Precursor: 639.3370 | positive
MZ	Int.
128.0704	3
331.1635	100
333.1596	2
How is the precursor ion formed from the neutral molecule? [2M+Na]+. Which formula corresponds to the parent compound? C16H24N2O4. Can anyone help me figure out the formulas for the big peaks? 331.1635 C16H24N2NaO4+. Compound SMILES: CCOc1ccc(C2CC2NC(=O)NC(CO)COC)cc1. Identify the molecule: 1-[(1R,2S)-2-(4-ethoxyphenyl)cyclopropyl]-3-[(2S)-1-hydroxy-3-methoxypropan-2-yl]urea. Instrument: Bruker timsTOF Pro 2. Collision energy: 60 eV. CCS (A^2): 257.9.
